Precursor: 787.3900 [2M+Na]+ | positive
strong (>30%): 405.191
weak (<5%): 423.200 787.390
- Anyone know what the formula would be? C21H26N4O3
- Index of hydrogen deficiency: 11
- Instrument: Bruker timsTOF Pro 2
- Which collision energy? 20/40/60 eV combined
- CCS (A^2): 281.8
